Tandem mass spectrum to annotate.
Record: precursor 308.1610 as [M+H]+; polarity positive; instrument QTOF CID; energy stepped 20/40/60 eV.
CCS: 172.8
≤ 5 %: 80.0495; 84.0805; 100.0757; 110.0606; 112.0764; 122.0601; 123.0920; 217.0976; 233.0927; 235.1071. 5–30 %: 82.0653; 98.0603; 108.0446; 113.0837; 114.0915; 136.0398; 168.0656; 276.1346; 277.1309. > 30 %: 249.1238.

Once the [M+H]+ adduct is accounted for, M = 308.1610 - 1.0073 = 307.1537 Da.
Formula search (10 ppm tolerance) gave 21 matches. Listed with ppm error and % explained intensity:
C15H21N3O4 +1.7 ppm, 100%
C13H23F2N3OS +2.4 ppm, 92%
C9H22N7O3P +5.0 ppm, 93%
Going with C15H21N3O4 here - most fragments fit it, +1.7 ppm off, RDBE 7.
Annotated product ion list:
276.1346 C14H18N3O3+, loss of methanol (CH4O)
249.1238 C13H17N2O3+, loss of C2H5NO
136.0398 C7H6NO2+, loss of C8H16N2O2
114.0915 C6H12NO+, loss of C9H10N2O3
113.0837 C6H11NO+, loss of C9H11N2O3
108.0446 C6H6NO+, loss of C9H16N2O3
98.0603 C5H8NO+, loss of C10H14N2O3
Assign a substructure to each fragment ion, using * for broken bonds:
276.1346 *CC1(C(=O)NC)CCCN1C(=O)c1cc(C2CC2)no1
249.1238 *C1(COC)CCCN1C(=O)c1cc(C2CC2)no1
136.0398 *C(=O)c1cc(C2CC2)no1
114.0915 *N1CCCC1(*)COC
So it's CNC(=O)C1(COC)CCCN1C(=O)c1cc(C2CC2)no1, which fits C15H21N3O4.
